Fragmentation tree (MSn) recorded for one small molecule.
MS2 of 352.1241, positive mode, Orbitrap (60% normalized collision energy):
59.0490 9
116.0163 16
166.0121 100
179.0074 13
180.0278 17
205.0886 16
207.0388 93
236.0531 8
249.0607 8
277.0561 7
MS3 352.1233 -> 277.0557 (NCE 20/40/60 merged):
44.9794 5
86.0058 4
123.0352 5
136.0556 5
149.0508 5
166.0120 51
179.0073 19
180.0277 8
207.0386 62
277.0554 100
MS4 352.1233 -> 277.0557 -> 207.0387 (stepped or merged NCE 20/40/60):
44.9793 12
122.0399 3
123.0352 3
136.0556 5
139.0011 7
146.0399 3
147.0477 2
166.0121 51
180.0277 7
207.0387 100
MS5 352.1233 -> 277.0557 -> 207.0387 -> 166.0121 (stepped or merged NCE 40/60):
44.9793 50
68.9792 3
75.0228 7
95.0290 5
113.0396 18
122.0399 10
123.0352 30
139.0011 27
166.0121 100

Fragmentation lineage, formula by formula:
C15H19FN5O2S+ -(C3H9NO)-> C12H10FN4OS+
ADDUCT	[M+H]+
FORMULA	C15H18FN5O2S
SMILES	C(=O)(CSc1nnc2n1CCN2c1ccc(F)cc1)NCCOC
